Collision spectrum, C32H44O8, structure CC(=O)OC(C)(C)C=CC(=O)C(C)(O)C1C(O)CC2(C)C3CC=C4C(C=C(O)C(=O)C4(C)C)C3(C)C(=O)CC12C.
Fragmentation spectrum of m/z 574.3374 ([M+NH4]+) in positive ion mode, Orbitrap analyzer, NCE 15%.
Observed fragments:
Large: 497.292, 479.280 | Medium: 139.075
